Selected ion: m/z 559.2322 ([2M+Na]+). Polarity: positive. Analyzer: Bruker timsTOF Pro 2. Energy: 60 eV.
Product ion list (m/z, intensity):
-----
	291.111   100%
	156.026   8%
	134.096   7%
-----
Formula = C16H16N2O2
Smiles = c1cccc(N(C(=O)c2ccccn2)C2CCOC2)c1
